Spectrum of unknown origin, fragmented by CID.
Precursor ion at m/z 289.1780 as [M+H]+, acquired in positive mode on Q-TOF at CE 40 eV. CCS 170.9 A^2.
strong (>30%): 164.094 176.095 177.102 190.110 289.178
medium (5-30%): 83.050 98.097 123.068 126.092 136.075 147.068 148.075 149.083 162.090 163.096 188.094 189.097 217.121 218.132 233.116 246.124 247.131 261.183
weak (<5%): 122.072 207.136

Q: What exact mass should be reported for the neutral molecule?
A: 288.1699
Q: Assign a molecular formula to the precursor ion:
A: C14H21N6O+
Q: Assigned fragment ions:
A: 233.116 C10H13N6O+; 217.121 C10H13N6+; 190.110 C9H12N5+; 176.095 C8H10N5+; 164.094 C7H10N5+; 149.083 C7H9N4+; 147.068 C7H7N4+; 126.092 C7H12NO+
Q: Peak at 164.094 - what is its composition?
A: C7H10N5+
Q: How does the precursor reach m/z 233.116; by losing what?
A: C4H8
Q: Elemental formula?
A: C14H20N6O
Q: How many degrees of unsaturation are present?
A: 8
Q: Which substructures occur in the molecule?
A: lactam, piperazine, pyrazole, pyrimidine
Q: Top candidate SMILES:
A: c1nn(C)c2nc(C)nc(N3CCNC(=O)C3CCC)c12
